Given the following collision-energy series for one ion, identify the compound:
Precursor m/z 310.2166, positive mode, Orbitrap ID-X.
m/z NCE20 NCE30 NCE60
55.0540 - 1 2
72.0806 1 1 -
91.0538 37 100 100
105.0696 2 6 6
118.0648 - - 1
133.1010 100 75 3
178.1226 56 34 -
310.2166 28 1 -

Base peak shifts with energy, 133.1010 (C10H13+) first, then 91.0538 (C7H7+) at the top of the ramp.
Q: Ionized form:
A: [M+H]+
Q: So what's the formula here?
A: C21H27NO
Q: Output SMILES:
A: CC(C)C(NC(=O)C(c1ccccc1)C(C)C)c1ccccc1
